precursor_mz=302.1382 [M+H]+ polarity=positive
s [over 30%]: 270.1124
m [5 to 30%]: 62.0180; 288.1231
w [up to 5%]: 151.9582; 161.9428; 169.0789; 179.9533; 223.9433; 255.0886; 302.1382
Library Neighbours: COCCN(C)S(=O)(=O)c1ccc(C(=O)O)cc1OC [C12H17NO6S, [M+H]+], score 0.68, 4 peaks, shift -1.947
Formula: C17H19NO4
Precursor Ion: C17H20NO4+
Fragments: 288.1231 C16H18NO4+; 270.1124 C16H16NO3+
Smiles: COC(=O)c1c(O)cc(C(C)(C)C)n(-c2ccccc2)c1=O
Instrument: Orbitrap ID-X
Collision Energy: 30% (normalized)
